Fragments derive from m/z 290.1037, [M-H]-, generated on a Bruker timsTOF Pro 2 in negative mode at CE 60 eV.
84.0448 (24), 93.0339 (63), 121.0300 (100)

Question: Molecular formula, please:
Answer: C15H17NO5
Question: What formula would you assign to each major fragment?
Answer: 121.0300 C7H5O2-, 93.0339 C6H5O-, 84.0448 C4H6NO-
Question: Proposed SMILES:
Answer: O=C(O)C1(C(=O)NCCc2ccc3c(c2)OCCO3)CC1
